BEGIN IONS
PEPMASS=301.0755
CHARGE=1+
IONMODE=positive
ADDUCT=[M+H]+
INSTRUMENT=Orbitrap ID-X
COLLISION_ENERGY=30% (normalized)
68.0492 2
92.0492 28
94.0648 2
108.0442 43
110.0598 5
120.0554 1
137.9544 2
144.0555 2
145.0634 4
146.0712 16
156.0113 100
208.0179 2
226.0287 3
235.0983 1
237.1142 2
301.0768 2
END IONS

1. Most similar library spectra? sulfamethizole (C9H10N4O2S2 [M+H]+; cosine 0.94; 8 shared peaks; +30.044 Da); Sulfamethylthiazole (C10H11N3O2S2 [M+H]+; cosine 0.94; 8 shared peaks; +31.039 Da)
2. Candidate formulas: C8H11F3N4O5 (+0.2 ppm), C14H12N4O2S (+0.4 ppm), C14H9F5N2 (-1.2 ppm), C9H15F2N2O5P (-1.5 ppm); 25 CHNOPSFCl formulas within 5 ppm
3. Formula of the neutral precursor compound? C14H12N4O2S
4. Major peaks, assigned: 156.0113 C6H6NO2S+, 146.0712 C8H8N3+, 92.0492 C6H6N+
5. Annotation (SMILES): Nc1ccc(S(=O)(=O)Nc2cnc3ccccc3n2)cc1
6. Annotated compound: sulfaquinoxaline
